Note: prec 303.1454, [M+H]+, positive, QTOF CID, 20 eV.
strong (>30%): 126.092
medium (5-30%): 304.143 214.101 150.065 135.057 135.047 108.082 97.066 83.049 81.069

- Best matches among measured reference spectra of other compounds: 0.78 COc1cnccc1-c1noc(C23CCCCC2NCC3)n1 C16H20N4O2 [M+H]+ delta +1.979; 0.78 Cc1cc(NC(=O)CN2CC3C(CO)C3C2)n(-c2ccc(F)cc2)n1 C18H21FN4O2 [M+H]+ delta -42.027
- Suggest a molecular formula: C15H18N4O3
- Top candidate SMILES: N1CC(c2nc(-c3cccnc3OC)no2)(C(C)C)CC1=O
